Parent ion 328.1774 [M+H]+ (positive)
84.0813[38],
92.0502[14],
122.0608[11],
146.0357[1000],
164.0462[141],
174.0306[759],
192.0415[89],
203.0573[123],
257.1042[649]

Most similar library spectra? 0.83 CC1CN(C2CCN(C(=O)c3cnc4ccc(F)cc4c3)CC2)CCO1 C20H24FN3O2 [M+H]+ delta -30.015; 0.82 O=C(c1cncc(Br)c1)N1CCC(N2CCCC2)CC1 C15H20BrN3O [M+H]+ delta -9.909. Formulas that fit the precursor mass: C9H23ClFN9O (+1.0 ppm), C17H21N5O2 (+1.8 ppm), C9H25N7O4S (+3.8 ppm), C11H23F2N5O4 (-5.2 ppm), C15H20F3N5 (+9.3 ppm); 30 CHNOPSFCl formulas within 10 ppm. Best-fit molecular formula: C17H21N5O2. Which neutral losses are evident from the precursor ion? C4H9N (pyrrolidine) to 257.1042. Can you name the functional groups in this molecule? amide, tertiary amine, pyridine, piperidine, pyrrolidine, pyrimidine. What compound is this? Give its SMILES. C1CCC(N2CCCC2)CN1C(=O)c1cc2c(=O)[nH]cnc2cn1. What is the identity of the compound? 6-[3-(pyrrolidin-1-yl)piperidine-1-carbonyl]-3H,4H-pyrido[3,4-d]pyrimidin-4-one. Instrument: Bruker timsTOF Pro 2. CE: 40 eV. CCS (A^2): 178.8.
